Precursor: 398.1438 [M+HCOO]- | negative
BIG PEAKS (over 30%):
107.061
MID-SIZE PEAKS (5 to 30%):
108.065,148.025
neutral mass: 353.1463
formula: C16H18F3N5O
groups: urea; pyridine; imidazole; trifluoromethyl
smiles: Cc1ccncc1NC(=O)NCC1CCc2nc(C(F)(F)F)cn2C1
name: 1-(4-methylpyridin-3-yl)-3-{[2-(trifluoromethyl)-5H,6H,7H,8H-imidazo[1,2-a]pyridin-6-yl]methyl}urea
instrument: Bruker timsTOF Pro 2
collision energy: 60 eV
ccs: 194.0
